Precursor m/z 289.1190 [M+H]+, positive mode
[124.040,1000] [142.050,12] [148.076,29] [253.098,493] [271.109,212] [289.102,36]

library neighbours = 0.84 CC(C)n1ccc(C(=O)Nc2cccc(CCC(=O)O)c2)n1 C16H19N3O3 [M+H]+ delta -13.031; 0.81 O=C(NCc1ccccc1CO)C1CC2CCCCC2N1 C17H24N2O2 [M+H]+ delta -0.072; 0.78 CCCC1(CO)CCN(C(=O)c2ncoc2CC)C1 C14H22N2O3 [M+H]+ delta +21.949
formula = C15H16N2O4
smiles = CCc1ocnc1C(=O)Nc1cccc(CCC(=O)O)c1
name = 3-[3-(5-ethyl-1,3-oxazole-4-amido)phenyl]propanoic acid
instrument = Bruker timsTOF Pro 2
collision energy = 20 eV
ccs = 162.7
